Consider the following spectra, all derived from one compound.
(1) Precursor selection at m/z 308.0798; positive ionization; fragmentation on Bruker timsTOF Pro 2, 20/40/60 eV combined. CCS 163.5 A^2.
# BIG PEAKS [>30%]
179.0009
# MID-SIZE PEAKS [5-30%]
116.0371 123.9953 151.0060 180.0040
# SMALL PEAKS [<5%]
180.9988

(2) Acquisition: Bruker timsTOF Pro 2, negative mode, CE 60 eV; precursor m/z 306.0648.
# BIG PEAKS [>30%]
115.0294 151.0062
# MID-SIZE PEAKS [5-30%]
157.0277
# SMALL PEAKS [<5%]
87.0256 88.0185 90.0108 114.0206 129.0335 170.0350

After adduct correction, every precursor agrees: 307.0725 from 308.0798 as [M+H]+; 307.0721 from 306.0648 as [M-H]-.
{"formula": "C14H14ClN3O3", "fragments": "from the [M-H]- precursor, 170.0350 C9H4N3O-; 151.0062 C7H4ClN2-; 115.0294 C7H3N2-; 114.0206 C4H4NO3-", "smiles": "O=C(O)CC1CCCN1C(=O)c1cnn2cccc(Cl)c12"}
